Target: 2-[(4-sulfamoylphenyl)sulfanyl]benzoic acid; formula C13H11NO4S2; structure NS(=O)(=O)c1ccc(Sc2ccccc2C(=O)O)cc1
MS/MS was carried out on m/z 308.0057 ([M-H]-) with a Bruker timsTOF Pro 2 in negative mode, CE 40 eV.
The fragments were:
172.007 | 100
187.985 | 88
77.965 | 74
93.035 | 53
198.039 | 50
262.001 | 39
184.035 | 34
185.043 | 33
79.981 | 29
109.011 | 27
200.054 | 22
78.974 | 19
123.015 | 10
124.000 | 7
133.012 | 5
109.015 | 5
Ion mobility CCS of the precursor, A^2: 159.4
